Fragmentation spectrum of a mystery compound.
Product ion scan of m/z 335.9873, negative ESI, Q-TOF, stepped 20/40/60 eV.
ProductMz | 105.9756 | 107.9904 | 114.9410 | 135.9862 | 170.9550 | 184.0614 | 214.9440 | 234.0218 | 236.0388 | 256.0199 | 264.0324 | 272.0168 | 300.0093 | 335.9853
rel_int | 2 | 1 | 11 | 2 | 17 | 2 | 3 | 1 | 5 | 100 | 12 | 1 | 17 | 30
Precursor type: [M-H]-
What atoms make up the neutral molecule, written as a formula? C12H13Cl2NO4S
Resolved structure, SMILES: O=C(O)CN(C(=O)c1cc(Cl)sc1Cl)C1CCOCC1
